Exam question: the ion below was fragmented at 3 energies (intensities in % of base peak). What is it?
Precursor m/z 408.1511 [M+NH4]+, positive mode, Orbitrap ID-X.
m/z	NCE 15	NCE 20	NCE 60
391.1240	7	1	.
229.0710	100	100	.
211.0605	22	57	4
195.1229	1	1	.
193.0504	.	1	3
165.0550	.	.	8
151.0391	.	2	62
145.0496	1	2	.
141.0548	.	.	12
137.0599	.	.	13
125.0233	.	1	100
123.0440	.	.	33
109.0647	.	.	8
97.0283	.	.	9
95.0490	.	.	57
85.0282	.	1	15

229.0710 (C10H13O6+) dominates at low energy and 125.0233 (C6H5O3+) at high energy.
Question: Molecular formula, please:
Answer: C16H22O11
Question: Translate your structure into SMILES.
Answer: CC1OC(=O)CC2C(C(=O)O)=COC(OC3OC(CO)C(O)C(O)C3O)C12
